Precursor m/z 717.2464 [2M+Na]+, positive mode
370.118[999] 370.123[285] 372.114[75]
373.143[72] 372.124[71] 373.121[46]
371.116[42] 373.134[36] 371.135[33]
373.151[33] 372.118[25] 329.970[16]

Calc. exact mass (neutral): 347.1304
Based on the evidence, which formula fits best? C17H21N3O3S
Instrument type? Bruker timsTOF Pro 2
Which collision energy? 20 eV
CCS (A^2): 251.0
